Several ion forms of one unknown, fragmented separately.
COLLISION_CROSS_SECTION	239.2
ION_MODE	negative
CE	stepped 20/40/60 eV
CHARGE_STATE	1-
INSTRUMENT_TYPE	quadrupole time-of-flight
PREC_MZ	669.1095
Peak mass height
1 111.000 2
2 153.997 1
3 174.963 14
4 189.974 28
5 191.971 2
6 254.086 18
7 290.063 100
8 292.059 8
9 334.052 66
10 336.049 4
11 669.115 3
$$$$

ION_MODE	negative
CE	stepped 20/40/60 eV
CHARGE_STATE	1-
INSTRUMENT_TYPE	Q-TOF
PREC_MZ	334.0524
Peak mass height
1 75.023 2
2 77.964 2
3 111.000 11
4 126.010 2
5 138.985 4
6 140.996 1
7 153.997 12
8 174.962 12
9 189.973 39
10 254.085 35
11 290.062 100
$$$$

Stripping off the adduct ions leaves 335.0584 from 669.1095 as [2M-H]-; 335.0597 from 334.0524 as [M-H]-.
FORMULA: C13H18ClNO5S
FRAGMENTS: from the [M-H]- precursor, 290.062 C12H17ClNO3S-; 254.085 C12H16NO3S-; 189.973 C6H5ClNO2S-; 174.962 C6H4ClO2S-; 153.997 C6H4NO2S-
SMILES: CC(O)(CNS(=O)(=O)c1ccc(C(=O)O)c(Cl)c1)C(C)C
NAME: 2-chloro-4-[(2-hydroxy-2,3-dimethylbutyl)sulfamoyl]benzoic acid
